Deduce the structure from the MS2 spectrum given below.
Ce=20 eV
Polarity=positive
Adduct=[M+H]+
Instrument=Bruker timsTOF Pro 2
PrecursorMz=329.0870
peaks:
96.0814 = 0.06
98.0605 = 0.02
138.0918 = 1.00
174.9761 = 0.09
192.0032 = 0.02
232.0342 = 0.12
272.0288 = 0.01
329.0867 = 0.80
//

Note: [M+H]+ assumed; M = 329.0870 - 1.0073 = 328.0797 Da.
Taking C15H15ClF2N2O2 from the 83 candidates at 10 ppm (+2.2 ppm error, RDBE 8).
Peak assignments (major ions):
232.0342 C10H9ClF2NO+, loss of C5H7NO
174.9761 C7H2ClF2O+, loss of C8H14N2O
138.0918 C8H12NO+, loss of C7H4ClF2NO
96.0814 C6H10N+, loss of C9H6ClF2NO2
Compound: 4-chloro-N-[2-(3,5-dimethyl-1,2-oxazol-4-yl)propan-2-yl]-2,3-difluorobenzamide. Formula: C15H15ClF2N2O2. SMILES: c1(Cl)ccc(C(=O)NC(C)(C)c2c(C)noc2C)c(F)c1F.
